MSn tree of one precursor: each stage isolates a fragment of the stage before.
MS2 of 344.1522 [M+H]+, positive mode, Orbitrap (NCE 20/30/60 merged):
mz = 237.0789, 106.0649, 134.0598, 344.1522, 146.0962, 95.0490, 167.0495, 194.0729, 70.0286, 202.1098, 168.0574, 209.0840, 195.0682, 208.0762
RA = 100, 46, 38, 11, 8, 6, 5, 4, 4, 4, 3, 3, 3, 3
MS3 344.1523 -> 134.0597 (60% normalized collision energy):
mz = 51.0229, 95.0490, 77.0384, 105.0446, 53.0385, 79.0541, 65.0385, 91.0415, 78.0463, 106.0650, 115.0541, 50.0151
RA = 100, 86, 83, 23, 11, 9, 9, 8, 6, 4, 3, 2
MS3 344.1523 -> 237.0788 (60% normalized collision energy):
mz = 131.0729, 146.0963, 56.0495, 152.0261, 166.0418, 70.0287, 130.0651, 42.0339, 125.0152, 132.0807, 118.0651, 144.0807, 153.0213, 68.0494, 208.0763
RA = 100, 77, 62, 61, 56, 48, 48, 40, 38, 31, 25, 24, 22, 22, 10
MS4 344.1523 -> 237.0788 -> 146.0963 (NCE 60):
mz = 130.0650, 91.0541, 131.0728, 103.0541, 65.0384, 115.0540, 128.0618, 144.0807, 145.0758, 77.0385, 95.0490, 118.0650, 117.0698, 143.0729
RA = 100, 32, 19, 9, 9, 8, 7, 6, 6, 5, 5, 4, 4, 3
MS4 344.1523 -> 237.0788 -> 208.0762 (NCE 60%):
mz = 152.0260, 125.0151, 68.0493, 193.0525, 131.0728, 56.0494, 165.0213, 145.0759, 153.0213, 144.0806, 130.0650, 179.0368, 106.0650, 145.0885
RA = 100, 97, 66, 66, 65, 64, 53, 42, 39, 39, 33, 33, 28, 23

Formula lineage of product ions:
C19H23ClN3O+ -(C11H15ClN2)-> C8H8NO+
C19H23ClN3O+ -(C7H9N)-> C12H14ClN2O+ -(C2H2ClNO)-> C10H12N+
C19H23ClN3O+ -(C7H9N)-> C12H14ClN2O+ -(CHO)-> C11H13ClN2+
1. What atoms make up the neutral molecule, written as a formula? C19H22ClN3O
2. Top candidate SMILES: N1(c2ccc(C)c(Cl)c2)CCN(C(=O)N(C)c2ccccc2)CC1
